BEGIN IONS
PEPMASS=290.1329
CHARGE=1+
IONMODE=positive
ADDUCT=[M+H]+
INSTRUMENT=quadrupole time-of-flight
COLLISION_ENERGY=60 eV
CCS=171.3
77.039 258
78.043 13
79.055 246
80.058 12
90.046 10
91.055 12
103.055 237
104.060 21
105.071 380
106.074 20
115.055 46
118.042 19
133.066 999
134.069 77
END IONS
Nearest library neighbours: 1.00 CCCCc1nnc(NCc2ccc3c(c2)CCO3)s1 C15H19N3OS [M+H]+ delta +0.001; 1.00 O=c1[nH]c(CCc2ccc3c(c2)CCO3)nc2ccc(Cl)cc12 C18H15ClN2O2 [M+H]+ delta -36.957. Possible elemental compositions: C15H19N3OS (+2.6 ppm), C16H20NO2P (+8.5 ppm), C12H23N3OS2 (-9.1 ppm); 26 CHNOPSFCl formulas within 10 ppm. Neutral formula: C15H19N3OS. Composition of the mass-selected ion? C15H20N3OS+. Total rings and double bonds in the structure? 8. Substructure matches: benzene ring. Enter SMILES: CC(C)Cc1nnc(NCc2ccc3c(c2)CCO3)s1.
